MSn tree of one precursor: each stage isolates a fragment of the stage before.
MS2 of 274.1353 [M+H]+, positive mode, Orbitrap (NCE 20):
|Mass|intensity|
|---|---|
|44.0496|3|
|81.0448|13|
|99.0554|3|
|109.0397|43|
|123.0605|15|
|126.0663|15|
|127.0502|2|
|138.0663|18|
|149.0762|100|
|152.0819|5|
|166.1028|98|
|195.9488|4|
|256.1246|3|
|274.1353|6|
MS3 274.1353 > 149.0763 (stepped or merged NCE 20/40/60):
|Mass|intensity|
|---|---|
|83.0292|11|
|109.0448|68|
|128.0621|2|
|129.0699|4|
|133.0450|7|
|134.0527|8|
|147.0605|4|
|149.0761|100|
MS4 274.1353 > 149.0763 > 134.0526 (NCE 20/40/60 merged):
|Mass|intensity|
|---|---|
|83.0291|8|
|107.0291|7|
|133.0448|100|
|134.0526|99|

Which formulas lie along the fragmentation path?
C15H17FN3O+ -(C5H7N3O)-> C10H10F+ -(CH3)-> C9H7F+
1. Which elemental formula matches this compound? C15H16FN3O
2. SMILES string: CC1(c2ccc(F)cc2)CC1NC(=O)Cc1ccn[nH]1
3. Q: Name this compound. N-[2-(4-fluorophenyl)-2-methylcyclopropyl]-2-(1H-pyrazol-5-yl)acetamide
